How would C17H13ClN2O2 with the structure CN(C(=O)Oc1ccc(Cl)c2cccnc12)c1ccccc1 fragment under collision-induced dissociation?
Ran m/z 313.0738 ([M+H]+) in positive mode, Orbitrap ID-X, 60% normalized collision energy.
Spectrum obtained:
Mass	Relative intensity	Ion
106.065	1000	C7H8N+
134.060	255	C8H8NO+
95.049	121
77.038	81	C6H5+
162.010	72	C9H5ClN+
79.054	69	C6H7+
105.044	47
